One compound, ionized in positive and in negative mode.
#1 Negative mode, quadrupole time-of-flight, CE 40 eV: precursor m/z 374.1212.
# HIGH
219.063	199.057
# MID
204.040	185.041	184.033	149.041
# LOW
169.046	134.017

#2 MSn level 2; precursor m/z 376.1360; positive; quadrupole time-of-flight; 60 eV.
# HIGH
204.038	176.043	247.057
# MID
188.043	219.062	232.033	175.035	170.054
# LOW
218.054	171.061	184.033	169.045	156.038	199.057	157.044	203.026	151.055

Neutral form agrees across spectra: 375.1285 from 374.1212 as [M-H]-; 375.1287 from 376.1360 as [M+H]+.
FORMULA	C20H19F2NO4
FRAGMENTS	from the [M+H]+ precursor, 247.057 C14H9F2O2+, 219.062 C13H9F2O+, 204.038 C12H6F2O+, 188.043 C12H6F2+, 176.043 C11H6F2+
SMILES	COc1ccc(-c2ccc(C(=O)N3CCCC(C(=O)O)C3)c(F)c2)c(F)c1
